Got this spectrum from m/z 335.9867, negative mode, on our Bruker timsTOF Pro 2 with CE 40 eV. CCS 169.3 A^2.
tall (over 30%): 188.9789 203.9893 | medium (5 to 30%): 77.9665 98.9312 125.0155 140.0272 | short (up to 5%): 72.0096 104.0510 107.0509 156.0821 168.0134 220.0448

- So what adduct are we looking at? [M-H]-
- Which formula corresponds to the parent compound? C12H13Cl2NO4S
- What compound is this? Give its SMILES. C=C(Cl)CC(NS(=O)(=O)c1ccc(C)cc1Cl)C(=O)O
- Exam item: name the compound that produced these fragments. 4-chloro-2-(2-chloro-4-methylbenzenesulfonamido)pent-4-enoic acid
